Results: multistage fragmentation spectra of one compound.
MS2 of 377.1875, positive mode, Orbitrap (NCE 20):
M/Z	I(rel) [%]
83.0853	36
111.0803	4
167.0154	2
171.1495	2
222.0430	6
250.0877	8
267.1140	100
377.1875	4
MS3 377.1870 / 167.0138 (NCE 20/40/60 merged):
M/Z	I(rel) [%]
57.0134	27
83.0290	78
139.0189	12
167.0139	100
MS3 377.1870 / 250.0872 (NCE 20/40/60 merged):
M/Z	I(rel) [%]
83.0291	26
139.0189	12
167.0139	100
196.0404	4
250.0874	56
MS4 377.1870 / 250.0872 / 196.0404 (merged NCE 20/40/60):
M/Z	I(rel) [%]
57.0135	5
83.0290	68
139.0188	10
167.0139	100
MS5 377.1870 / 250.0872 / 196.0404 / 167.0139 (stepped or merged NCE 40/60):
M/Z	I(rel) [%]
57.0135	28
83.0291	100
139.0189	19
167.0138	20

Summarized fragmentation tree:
C20H26FN2O4+, minus C12H22N2O gives C8H4FO3+
C20H26FN2O4+, minus C7H13NO gives C13H13FNO3+, minus C4H6 gives C9H7FNO3+, minus CH3N gives C8H4FO3+
Question: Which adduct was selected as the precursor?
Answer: [M+H]+
Question: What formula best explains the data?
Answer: C20H25FN2O4
Question: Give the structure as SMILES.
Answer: O=C(O)c1ccc(C(=O)N2CCC(NC(=O)C3CCCCC3)CC2)c(F)c1
